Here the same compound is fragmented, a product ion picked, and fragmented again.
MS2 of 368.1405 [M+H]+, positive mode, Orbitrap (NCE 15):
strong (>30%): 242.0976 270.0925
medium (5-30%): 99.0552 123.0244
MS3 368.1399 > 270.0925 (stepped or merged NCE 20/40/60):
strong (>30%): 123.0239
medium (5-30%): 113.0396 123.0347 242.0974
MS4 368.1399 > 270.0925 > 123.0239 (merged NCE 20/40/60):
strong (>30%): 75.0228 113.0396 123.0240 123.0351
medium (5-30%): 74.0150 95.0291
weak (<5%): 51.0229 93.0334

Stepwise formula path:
C20H19FN3O3+ -(C4H6N2O)-> C16H13FNO2+ -(C9H9NO)-> C7H4FO+
Q: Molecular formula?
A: C20H18FN3O3
Q: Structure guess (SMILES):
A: Cc1cc(NC(=O)C(Cc2ccccc2)NC(=O)c2ccc(F)cc2)no1
